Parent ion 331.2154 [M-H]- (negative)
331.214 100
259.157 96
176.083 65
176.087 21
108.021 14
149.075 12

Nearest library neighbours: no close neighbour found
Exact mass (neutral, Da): 332.2212
Candidate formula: C18H28N4O2
Peak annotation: 259.157 C14H19N4O-, 176.083 C9H10N3O-, 108.021 C4H2N3O-
2D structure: CC(C1CC1)n1cc(NC(=O)N2CCCC(OCC3CC3)C2)cn1
Which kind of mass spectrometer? Bruker timsTOF Pro 2
CE: 20/40 eV combined
